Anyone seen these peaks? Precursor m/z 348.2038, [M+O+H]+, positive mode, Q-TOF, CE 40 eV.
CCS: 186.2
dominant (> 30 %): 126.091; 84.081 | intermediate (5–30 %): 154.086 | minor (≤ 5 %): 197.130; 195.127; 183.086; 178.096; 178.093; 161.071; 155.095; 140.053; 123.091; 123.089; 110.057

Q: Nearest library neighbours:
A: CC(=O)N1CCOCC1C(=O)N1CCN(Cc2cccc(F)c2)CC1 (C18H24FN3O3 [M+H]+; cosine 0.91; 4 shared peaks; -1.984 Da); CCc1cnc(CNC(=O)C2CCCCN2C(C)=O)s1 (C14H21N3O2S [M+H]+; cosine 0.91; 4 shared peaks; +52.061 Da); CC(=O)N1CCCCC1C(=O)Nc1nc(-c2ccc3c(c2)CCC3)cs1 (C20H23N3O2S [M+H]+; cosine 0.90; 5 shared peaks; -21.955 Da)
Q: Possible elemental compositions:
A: C12H28F3N5S (-0.4 ppm), C17H25N5O2 (+2.4 ppm), C17H33NOS2 (+3.8 ppm), C12H25F4N5O (+6.3 ppm), C14H26F5N3 (-9.3 ppm); 17 CHNOPSFCl formulas within 10 ppm
Q: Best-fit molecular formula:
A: C17H25N5O2
Q: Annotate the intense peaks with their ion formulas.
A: 154.086 C8H12NO2+, 126.091 C7H12NO+, 84.081 C5H10N+
Q: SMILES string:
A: CC(=O)N1CCCCC1C(=O)N1CCc2nnc(N(C)C)cc2C1
